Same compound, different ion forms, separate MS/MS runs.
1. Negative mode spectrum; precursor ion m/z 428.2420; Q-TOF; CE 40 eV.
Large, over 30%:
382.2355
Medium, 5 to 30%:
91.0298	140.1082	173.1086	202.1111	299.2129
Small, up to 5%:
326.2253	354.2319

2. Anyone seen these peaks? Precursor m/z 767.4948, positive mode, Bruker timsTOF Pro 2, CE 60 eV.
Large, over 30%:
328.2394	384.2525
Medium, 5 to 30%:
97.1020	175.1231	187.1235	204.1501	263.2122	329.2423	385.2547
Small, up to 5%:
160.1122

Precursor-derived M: 383.2438 from 428.2420 as [M+HCOO]-; 383.2438 from 767.4948 as [2M+H]+.
Elemental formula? C20H29N7O. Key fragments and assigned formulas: from the [M+HCOO]- precursor, 382.2355 C20H28N7O-, 173.1086 C11H13N2-, 140.1082 C8H14NO-. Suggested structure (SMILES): CC1(C(=O)NCC23CCCC2CN(c2ccc4nnnn4n2)C3)CCCCC1.
